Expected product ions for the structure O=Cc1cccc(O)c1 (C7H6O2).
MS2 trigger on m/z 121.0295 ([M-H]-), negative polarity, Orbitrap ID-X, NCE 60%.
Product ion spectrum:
+++ (> 30 %) | 65.039 [C5H5-], 92.026 [C6H4O-], 93.034 [C6H5O-]
++ (5–30 %) | 41.003, 91.019 [C6H3O-], 95.013, 108.021, 121.029 [C7H5O2-]
+ (≤ 5 %) | 65.003, 67.018, 75.024 [C6H3-], 82.006
